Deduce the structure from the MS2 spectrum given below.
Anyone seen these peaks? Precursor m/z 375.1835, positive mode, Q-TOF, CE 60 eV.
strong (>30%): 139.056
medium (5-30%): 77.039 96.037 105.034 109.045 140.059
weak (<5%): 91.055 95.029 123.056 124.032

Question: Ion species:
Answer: [M+H]+
Question: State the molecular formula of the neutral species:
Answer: C19H23FN4O3
Question: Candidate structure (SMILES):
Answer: COc1ccc(CN2CCN(C(=O)c3nc(C)c(C)[nH]c3=O)CC2)cc1F
